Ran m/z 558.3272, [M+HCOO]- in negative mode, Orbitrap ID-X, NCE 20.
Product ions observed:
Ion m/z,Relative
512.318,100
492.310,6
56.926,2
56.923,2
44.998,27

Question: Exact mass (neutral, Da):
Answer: 513.3279
Question: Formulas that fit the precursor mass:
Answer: C29H41F2N5O (+2.1 ppm), C30H50Cl2FN (-2.8 ppm), C28H51NO3S2 (-4.0 ppm); 46 CHNOPSFCl formulas within 5 ppm
Question: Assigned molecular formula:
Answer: C29H41F2N5O
Question: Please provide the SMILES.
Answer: n1nc(C)n(C2CC3CCC(C2)N3CCC(NC(=O)C2CCC(F)(F)CC2)c2ccccc2)c1C(C)C
Question: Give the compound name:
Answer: Maraviroc
